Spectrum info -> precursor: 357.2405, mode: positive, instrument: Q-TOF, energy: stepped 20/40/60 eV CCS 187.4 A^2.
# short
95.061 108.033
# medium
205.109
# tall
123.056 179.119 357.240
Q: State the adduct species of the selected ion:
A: [M+H]+
Q: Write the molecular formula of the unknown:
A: C19H28N6O
Q: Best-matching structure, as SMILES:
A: CCc1c(C(=O)N2CCCC(c3ccnc(N)n3)C2)cnn1CC(C)C
